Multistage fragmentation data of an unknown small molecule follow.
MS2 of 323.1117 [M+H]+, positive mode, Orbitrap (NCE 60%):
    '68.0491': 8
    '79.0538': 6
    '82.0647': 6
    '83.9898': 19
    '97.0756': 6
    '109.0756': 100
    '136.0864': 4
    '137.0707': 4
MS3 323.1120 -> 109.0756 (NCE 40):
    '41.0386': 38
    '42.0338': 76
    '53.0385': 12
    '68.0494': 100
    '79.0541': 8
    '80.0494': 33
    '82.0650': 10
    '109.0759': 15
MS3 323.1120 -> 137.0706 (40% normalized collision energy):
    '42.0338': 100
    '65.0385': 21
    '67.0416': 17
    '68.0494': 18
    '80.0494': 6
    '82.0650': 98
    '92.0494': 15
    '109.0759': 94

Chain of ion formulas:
C12H15F4N4O2+ -(C6H6F4N2O2)-> C6H9N2+
C12H15F4N4O2+ -(C5H6F4N2O)-> C7H9N2O+
What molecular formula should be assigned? C12H14F4N4O2. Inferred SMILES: FC(F)C1(O)CC(C(F)F)=NN1C(=O)Cn1nc(C)cc1C.
